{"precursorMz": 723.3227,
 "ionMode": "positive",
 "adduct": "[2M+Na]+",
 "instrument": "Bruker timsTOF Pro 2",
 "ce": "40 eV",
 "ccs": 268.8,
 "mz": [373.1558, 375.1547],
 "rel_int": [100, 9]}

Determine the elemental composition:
C18H26N2O3S
Exercise: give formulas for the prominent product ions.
373.1558 C18H26N2NaO3S+
